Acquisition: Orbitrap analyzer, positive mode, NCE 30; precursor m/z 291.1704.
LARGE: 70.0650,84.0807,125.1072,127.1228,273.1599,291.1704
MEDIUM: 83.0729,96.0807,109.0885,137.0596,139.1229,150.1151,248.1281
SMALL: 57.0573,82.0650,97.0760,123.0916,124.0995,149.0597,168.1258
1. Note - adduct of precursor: [M+H]+
2. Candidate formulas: C16H22N2O3 (+0.3 ppm), C9H22N8OS (-2.1 ppm), C10H23N6O2P (+3.8 ppm); 7 CHNOPSFCl formulas within 5 ppm
3. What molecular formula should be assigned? C16H22N2O3
4. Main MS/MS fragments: 127.1228 C7H15N2+; 125.1072 C7H13N2+; 70.0650 C4H8N+
5. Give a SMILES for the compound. N1(C(=O)COc2ccc(OC)cc2)CCN2CCCC2C1
